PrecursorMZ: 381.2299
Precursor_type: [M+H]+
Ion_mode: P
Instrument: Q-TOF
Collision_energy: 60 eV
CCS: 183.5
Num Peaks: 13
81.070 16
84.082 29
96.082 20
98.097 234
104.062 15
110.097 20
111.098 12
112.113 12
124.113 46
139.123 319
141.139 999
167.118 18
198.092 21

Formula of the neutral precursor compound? C22H28N4O2. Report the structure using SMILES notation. C1CCCC2CN(C(=O)NCc3ccc(Cn4ccccc4=O)cc3)CCN12. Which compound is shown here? N-({4-[(2-oxo-1,2-dihydropyridin-1-yl)methyl]phenyl}methyl)-octahydro-1H-pyrido[1,2-a]pyrazine-2-carboxamide.
